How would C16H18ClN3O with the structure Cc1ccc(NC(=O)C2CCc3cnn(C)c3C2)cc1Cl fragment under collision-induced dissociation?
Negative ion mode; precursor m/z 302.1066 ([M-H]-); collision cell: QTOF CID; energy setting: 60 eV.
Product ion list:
mz,intensity,formula
182.063,181,
158.063,348,C10H8NO-
140.027,999,C7H7ClN-
132.045,189,C8H6NO-
119.051,151,C8H7O-
104.050,270,C7H6N-
79.019,142,C5H3O-
